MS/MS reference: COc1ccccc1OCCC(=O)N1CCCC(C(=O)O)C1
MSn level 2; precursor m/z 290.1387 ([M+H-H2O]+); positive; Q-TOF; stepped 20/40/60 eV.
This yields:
<5%	103.055 [C8H7+]
5-30%	70.065 [C4H8N+]; 77.039 [C6H5+]; 79.054 [C6H7+]; 105.070 [C8H9+]; 230.118 [C14H16NO2+]; 272.129 [C16H18NO3+]; 290.139 [C16H20NO4+]
>30%	130.087 [C6H12NO2+]; 133.065 [C9H9O+]
CCS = 167.8
